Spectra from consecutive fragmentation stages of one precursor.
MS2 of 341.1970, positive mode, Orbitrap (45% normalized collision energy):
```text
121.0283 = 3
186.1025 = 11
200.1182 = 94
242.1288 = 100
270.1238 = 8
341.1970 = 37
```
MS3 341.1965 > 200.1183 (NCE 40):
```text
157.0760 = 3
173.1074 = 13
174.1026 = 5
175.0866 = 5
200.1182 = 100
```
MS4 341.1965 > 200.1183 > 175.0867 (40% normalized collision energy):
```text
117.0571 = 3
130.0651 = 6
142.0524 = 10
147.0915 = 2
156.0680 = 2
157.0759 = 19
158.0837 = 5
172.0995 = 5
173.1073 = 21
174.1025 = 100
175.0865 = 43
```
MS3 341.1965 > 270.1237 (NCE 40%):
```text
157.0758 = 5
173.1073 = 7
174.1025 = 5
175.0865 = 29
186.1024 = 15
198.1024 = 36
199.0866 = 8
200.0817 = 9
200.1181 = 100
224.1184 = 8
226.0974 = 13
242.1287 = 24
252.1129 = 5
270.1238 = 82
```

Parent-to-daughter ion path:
C19H25N4O2+ -(C7H11NO2)-> C12H14N3+
C19H25N4O2+ -(C4H9N)-> C15H16N3O2+
adduct	[M+H]+
formula	C19H24N4O2
smiles	Cc1cc(C)c2ccc(N3CCOC(C(=O)N4CCCC4)C3)nc2n1
